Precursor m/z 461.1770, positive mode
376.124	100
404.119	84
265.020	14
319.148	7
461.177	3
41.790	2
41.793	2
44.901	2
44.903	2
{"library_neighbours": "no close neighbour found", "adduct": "[M+H]+", "formula": "C23H29ClN4O2S", "fragments": "404.119 C20H23ClN3O2S+; 376.124 C19H23ClN3OS+; 319.148 C17H23N2O2S+; 265.020 C12H10ClN2OS+", "smiles": "Cc1ncc(Cl)cc1NCc1ccc(C(=O)NC(CC2CCCC2)C(=O)NC2CC2)s1", "instrument": "Orbitrap ID-X", "collision_energy": "NCE 20"}
